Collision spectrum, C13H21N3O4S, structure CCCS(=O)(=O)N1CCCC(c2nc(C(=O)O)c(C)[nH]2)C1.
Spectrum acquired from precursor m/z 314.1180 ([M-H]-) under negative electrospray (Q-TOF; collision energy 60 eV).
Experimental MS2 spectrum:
|m/z|Intensität|
|-----|-----|
|94.055|2|
|95.062|9|
|107.062|35|
|120.069|5|
|121.077|4|
|131.060|2|
|133.077|6|
|134.072|5|
|135.092|4|
|162.104|47|
|164.120|100|
Ion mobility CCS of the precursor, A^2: 167.0
